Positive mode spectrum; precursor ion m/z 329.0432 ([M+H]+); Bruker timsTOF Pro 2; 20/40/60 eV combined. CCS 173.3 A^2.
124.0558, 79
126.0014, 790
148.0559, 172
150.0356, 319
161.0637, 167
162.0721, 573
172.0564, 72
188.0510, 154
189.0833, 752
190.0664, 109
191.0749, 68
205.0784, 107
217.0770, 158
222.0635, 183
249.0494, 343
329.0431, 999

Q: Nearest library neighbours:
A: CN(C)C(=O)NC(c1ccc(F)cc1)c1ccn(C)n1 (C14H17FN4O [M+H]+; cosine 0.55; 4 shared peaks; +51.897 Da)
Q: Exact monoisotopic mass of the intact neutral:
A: 328.0352
Q: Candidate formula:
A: C13H13FN2O3S2
Q: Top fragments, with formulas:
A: 249.0494 C12H10FN2OS+; 222.0635 C11H11FN2S+; 150.0356 C8H5FNO+
Q: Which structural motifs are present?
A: amide; sulfone; benzene ring; thiazole; aryl fluoride
Q: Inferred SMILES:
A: Cc1ncsc1C(=O)Nc1ccc(F)cc1CS(C)(=O)=O
